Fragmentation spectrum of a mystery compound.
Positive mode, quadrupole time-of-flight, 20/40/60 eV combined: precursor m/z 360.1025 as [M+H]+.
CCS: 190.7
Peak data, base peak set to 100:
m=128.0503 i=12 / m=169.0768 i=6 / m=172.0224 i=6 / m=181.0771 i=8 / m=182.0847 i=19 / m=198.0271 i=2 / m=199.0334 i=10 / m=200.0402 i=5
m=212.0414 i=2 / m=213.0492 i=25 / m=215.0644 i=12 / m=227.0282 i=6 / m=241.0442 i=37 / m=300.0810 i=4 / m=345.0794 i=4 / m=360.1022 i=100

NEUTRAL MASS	359.0940
PRECURSOR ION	C17H18N3O4S+
FRAGMENTS	241.0442 C13H9N2OS+, 215.0644 C12H11N2S+, 213.0492 C12H9N2S+
FORMULA	C17H17N3O4S
RDBE	11
GROUPS	ester, amide, alcohol, methoxy, benzene ring, thiophene, pyrazole
SMILES	COC(=O)C(O)CNC(=O)c1cc2c(C)nn(-c3ccccc3)c2s1
